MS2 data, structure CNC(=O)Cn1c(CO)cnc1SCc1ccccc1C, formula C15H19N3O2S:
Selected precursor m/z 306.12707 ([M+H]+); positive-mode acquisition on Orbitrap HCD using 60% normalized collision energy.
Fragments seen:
72.08037; 11 / 79.05433; 7 [C6H7+] / 103.05445; 4 [C8H7+] / 105.07010; 100 [C8H9+] / 125.01720; 3 [C5H5N2S+] / 219.05853; 3 [C11H11N2OS+]
